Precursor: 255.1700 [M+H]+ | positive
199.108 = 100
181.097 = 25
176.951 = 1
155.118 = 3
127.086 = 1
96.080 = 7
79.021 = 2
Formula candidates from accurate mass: C11H24F2N2S (-0.4 ppm), C13H22N2O3 (-1.3 ppm), C8H23ClN6O (+2.1 ppm), C7H23N6O2P (+2.8 ppm)
What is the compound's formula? C13H22N2O3
Can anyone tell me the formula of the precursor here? C13H23N2O3+
Characteristic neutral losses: C4H8 (butene) to 199.108
Suggested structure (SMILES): CC(C)(C)OC(=O)N1CCCC2(CCC(=O)N2)C1
Instrument: Orbitrap ID-X
Which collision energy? NCE 20%
